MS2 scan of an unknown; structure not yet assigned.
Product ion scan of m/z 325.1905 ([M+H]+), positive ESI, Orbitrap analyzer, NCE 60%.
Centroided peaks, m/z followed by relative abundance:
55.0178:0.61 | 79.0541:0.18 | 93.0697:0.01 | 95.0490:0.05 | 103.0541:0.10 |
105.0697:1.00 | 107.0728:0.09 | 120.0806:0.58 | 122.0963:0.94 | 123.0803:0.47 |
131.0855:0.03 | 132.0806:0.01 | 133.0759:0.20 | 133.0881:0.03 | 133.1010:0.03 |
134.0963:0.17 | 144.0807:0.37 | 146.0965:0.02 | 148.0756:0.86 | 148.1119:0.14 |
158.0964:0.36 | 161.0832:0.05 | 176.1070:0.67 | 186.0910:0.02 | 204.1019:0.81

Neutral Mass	324.1838
Precursor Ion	C20H25N2O2+
Fragments	204.1019 C12H14NO2+, 176.1070 C11H14NO+, 148.0756 C9H10NO+, 144.0807 C10H10N+, 122.0963 C8H12N+, 120.0806 C8H10N+, 105.0697 C8H9+, 55.0178 C3H3O+
Formula	C20H24N2O2
Rdbe	10
Groups	amide, benzene ring
Smiles	c1(C)cc(C)cc(NC(=O)CCC(=O)Nc2cc(C)cc(C)c2)c1
